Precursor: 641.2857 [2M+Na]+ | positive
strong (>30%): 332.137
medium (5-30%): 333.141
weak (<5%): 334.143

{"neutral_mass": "309.1477", "formula": "C18H19N3O2", "instrument": "Bruker timsTOF Pro 2", "collision_energy": "stepped 20/40/60 eV", "ccs": "257.1"}
